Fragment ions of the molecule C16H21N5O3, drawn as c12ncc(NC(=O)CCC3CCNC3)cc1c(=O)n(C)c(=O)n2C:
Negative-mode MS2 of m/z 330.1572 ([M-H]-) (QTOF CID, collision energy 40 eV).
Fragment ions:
     Ion m/z    rel. int.   assignment
======================================
    330.1573           51  C16H20N5O3-
    313.1518            3  C16H19N5O2-
    244.0568            2   C11H8N4O3-
    218.0783            2
    217.0375           37
    205.0739          100
    204.0859            3
    204.0658            5
    190.0480           95
    178.0599            3    C8H8N3O2-
    160.0152            4
Collision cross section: 206.9
